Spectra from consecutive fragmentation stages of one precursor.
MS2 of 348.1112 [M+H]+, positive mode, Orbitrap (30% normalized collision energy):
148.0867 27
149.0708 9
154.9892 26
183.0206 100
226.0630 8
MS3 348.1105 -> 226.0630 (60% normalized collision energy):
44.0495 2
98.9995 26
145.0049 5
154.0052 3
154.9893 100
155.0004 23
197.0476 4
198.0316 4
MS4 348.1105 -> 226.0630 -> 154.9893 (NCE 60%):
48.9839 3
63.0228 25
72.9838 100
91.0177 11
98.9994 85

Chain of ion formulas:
C17H19ClN3O3+ -(C6H6N2O)-> C11H13ClNO2+ -(C4H9N)-> C7H4ClO2+
{"formula": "C17H18ClN3O3", "smiles": "CCOc1ccc(C(=O)NCCNC(=O)c2ccccn2)cc1Cl"}
